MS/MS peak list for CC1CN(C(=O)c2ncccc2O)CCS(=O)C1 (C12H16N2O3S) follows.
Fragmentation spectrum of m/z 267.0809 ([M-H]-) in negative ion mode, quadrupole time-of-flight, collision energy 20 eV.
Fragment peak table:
[94.030, 0.04] <C5H4NO->, [128.054, 0.05] <C6H10NS->, [137.036, 0.05] <C6H5N2O2->, [150.043, 0.15] <C7H6N2O2->, [163.051, 1.00] <C8H7N2O2->, [191.083, 0.56] <C10H11N2O2->, [194.016, 0.10] <C8H6N2O2S->, [215.083, 0.05], [231.059, 0.05] <C12H11N2OS->, [249.071, 0.08] <C12H13N2O2S->, [267.081, 0.84] <C12H15N2O3S->
Ion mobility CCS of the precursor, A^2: 156.7
